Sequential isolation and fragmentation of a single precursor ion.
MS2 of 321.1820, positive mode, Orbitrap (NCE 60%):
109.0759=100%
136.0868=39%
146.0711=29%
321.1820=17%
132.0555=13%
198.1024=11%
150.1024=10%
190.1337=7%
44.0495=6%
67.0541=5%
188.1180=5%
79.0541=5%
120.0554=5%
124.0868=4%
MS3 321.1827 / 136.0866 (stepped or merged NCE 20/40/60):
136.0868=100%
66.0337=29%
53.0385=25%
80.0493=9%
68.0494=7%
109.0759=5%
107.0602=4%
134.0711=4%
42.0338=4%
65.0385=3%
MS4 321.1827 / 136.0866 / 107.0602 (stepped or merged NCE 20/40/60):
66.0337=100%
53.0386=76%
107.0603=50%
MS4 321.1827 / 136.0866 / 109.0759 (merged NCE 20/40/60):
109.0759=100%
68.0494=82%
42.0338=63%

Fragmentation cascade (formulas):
C18H21N6+, minus C11H11N3 gives C7H10N3+, minus CH3N gives C6H7N2+
C18H21N6+, minus C11H11N3 gives C7H10N3+, minus CHN gives C6H9N2+
1. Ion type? [M+H]+
2. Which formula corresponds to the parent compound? C18H20N6
3. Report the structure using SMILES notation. Cc1ncnc(N2CC3CN(c4cccc(C#N)n4)CC3C2)c1C
